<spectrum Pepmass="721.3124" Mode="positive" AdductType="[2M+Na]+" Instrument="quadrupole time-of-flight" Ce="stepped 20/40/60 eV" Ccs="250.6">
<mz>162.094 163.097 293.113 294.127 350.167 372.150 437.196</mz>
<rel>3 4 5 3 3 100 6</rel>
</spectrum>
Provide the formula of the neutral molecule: C18H21F2N3O2
Best-matching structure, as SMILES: Cc1ccc2c(c1)OC(C)CN2C(=O)Cc1c(C)nn(C(F)F)c1C
